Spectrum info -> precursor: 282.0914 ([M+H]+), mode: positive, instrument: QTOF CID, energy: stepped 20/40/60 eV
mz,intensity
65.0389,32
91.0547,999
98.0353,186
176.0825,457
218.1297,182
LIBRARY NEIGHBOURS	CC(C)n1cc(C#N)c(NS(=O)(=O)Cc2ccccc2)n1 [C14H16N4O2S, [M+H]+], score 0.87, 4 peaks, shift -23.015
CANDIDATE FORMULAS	C12H15N3O3S (+2.5 ppm), C10H20NO4PS (-3.4 ppm), C11H20ClNO3S (-4.0 ppm), C14H16ClNO3 (+8.0 ppm); 32 CHNOPSFCl formulas within 10 ppm
FORMULA	C12H15N3O3S
FRAGMENTS	98.0353 C3H4N3O+, 91.0547 C7H7+
DIAGNOSTIC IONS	91.0547 = benzyl/tropylium
NAME	5-phenylmethanesulfonyl-4-propyl-4H-1,2,4-triazol-3-ol
SMILES	CCCn1c(O)nnc1S(=O)(=O)Cc1ccccc1
